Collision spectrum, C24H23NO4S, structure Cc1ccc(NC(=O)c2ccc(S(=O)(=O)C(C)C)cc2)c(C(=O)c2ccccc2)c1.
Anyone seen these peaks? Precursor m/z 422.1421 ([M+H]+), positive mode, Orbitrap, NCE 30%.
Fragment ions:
211.042 999
105.033 204
168.995 91
121.028 86
404.133 65
